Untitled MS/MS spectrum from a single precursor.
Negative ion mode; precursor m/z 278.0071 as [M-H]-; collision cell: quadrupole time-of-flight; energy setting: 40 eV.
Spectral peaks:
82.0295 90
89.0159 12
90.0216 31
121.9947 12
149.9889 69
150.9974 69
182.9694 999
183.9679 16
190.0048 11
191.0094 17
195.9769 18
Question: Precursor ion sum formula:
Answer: C11H8N3O2S2-
Question: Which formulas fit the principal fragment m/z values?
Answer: 182.9694 C6H3N2OS2-; 150.9974 C6H3N2OS-; 149.9889 C6H2N2OS-; 82.0295 C4H4NO-
Question: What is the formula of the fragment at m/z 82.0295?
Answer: C4H4NO-
Question: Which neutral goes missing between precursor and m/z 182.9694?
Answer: C5H5NO
Question: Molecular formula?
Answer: C11H9N3O2S2
Question: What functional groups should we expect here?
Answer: thioether; thiophene; pyrimidine
Question: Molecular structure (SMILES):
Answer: Cc1cc(CSc2nc3sccc3c(=O)[nH]2)no1
